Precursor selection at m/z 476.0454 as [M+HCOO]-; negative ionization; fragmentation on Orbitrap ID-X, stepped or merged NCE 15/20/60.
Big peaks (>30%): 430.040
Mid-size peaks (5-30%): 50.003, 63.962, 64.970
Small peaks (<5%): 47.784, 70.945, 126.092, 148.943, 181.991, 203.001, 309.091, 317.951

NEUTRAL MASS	431.0473
PRECURSOR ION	C18H20Cl2N3O6S-
NEUTRAL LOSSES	CH2O2 (formic acid from the adduct) to 430.040
FORMULA	C17H19Cl2N3O4S
GROUPS	alcohol, sulfonamide, benzene ring, aryl chloride
SMILES	O=c1c(Cl)c(Cl)cnn1-c1ccc(S(=O)(=O)NC2CCC(CO)CC2)cc1
